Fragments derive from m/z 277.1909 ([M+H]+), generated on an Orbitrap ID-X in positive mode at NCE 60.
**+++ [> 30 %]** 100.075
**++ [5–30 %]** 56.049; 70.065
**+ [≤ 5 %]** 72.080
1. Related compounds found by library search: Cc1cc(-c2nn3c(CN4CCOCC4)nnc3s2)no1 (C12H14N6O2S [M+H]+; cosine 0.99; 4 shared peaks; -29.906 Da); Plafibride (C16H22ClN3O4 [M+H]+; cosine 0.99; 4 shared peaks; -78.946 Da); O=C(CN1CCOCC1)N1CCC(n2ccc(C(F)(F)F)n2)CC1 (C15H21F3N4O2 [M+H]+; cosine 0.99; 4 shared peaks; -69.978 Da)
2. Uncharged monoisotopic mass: 276.1838
3. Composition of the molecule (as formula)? C16H24N2O2
4. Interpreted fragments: 100.075 C5H10NO+, 72.080 C4H10N+, 70.065 C4H8N+, 56.049 C3H6N+
5. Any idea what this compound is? Molindone
6. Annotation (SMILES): CCc1c(C)[nH]c2c1C(=O)C(CN1CCOCC1)CC2
